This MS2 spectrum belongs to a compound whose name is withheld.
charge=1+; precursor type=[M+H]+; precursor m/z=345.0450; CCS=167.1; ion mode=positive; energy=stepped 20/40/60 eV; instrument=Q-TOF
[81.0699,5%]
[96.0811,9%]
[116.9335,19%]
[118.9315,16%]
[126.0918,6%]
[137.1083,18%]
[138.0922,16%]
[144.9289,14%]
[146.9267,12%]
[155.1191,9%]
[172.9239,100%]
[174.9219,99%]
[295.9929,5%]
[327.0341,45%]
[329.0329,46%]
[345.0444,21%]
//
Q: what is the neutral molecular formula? C13H17BrN2O4
What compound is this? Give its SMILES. CNC(=O)CC1(O)CCCN(C(=O)c2coc(Br)c2)C1
